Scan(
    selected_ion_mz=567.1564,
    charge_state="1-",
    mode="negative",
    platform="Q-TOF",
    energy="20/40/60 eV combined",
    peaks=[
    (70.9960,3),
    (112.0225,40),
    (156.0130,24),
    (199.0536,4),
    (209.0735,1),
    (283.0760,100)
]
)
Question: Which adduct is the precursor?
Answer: [2M-H]-
Question: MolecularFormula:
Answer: C12H16N2O4S
Question: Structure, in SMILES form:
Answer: c1(C)nc(C)sc1C(=O)N1CCOC(CC(=O)O)C1
